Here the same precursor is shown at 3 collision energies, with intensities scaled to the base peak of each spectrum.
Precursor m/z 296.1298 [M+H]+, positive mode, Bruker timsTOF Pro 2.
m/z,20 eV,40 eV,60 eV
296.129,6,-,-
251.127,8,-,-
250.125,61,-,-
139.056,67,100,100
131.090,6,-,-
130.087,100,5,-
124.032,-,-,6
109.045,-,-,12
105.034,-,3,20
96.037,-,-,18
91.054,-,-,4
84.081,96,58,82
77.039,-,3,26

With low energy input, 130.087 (C6H12NO2+) is the prominent product ion; with high energy input, 139.056 (C8H8FO+) is.
FORMULA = C15H18FNO4
SMILES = COc1ccc(CC(=O)NC2(C(=O)O)CCCC2)cc1F
